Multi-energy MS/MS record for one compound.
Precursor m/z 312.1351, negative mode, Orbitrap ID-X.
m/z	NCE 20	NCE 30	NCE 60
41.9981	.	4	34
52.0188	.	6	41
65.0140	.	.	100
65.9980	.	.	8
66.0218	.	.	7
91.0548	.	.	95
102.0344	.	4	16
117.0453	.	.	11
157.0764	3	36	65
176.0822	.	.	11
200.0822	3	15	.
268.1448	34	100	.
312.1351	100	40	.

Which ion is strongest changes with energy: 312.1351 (C17H18N3O3-) at the low end, 65.0140 (C3HN2-) at the high end.
Which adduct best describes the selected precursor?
[M-H]-
What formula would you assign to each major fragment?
268.1448 C16H18N3O-; 200.0822 C11H10N3O-; 176.0822 C9H10N3O-; 157.0764 C10H9N2-; 91.0548 C7H7-; 65.0140 C3HN2-; 52.0188 C3H2N-; 41.9981 CNO-
Which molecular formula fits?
C17H19N3O3
Assigned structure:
O=C(O)C1CCCN(C(=O)c2cnn(Cc3ccccc3)c2)C1
